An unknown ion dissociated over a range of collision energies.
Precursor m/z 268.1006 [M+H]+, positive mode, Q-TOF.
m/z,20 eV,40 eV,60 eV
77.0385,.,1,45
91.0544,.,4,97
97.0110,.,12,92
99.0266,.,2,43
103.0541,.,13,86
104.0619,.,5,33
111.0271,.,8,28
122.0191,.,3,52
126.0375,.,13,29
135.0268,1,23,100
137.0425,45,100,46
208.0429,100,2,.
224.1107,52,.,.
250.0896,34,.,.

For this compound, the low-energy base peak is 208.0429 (C10H10NO2S+) and the high-energy base peak is 135.0268 (C8H7S+).
Q: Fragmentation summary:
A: 250.0896 C13H16NO2S+, 224.1107 C12H18NOS+, 208.0429 C10H10NO2S+, 137.0425 C8H9S+, 135.0268 C8H7S+, 126.0375 C6H8NS+, 122.0191 C7H6S+, 111.0271 C6H7S+
Q: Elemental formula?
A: C13H17NO3S
Q: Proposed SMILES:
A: C1(C(=O)O)CC(=O)N(C(C)C)C1c1ccc(C)s1
